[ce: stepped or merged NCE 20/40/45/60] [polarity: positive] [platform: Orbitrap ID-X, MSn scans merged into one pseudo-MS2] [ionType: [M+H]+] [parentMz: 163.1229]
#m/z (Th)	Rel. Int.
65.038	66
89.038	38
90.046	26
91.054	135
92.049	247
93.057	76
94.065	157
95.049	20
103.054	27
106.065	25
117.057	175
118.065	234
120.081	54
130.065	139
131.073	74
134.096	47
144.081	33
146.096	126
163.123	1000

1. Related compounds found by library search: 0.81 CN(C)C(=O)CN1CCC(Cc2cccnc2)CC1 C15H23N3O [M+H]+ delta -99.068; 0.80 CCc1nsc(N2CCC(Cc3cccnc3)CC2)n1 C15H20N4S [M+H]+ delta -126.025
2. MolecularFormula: C10H14N2
3. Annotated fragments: 146.096 C10H12N+, 130.065 C9H8N+, 118.065 C8H8N+, 117.057 C8H7N+, 94.065 C6H8N+, 93.057 C6H7N+, 92.049 C6H6N+, 91.054 C7H7+
4. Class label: Alkaloids and derivatives
5. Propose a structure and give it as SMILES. C1CCCC(c2cccnc2)N1
6. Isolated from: Nicotiana glauca, Anabasis aphylla, Nicotiana tabacum, Duboisia myoporoides, among others
